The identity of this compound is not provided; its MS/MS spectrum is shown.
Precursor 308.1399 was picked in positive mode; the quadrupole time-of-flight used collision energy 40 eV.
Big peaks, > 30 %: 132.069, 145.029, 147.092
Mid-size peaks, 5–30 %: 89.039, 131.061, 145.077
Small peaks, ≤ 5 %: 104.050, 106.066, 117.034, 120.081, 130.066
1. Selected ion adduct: [M+H]+
2. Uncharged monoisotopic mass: 307.1321
3. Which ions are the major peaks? 147.092 C9H11N2+; 145.029 C9H5O2+; 132.069 C8H8N2+
4. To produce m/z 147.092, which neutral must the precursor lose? C9H7NO2
5. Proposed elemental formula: C18H17N3O2
6. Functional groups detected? amide, benzene ring, furan, pyrimidine
7. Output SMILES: Cc1ccnc(C(NC(=O)c2coc3ccccc23)C2CC2)n1
